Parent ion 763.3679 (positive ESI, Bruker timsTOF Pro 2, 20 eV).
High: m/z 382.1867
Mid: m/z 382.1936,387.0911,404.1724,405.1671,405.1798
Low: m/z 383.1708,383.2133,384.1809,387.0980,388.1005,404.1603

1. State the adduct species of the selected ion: [2M+H]+
2. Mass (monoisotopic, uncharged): 381.1801
3. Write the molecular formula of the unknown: C20H23N5O3
4. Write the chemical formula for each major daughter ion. 382.1867 C20H24N5O3+
5. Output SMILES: CC1(C2CC2)NC(=O)N(CC(=O)NCCc2cnn(-c3ccccc3)c2)C1=O
